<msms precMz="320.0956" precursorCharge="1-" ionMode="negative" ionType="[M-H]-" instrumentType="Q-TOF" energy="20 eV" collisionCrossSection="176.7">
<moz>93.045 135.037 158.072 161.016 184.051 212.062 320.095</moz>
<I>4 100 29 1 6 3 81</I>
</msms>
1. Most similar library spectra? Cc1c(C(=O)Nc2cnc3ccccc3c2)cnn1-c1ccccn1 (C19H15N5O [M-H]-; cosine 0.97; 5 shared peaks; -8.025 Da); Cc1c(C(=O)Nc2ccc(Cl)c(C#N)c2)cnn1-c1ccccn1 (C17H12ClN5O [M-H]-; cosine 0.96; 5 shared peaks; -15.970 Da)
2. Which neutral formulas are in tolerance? C17H12FN5O (+0.9 ppm), C13H17F2NO6 (+1.5 ppm), C17H20FNS2 (+2.4 ppm), C17H17F2NOS (+9.3 ppm), C8H15F4N5O4 (-9.8 ppm); 52 CHNOPSFCl formulas within 10 ppm
3. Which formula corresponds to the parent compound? C17H12FN5O
4. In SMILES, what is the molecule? Cc1c(C(=O)Nc2ccc(F)c(C#N)c2)cnn1-c1ccccn1
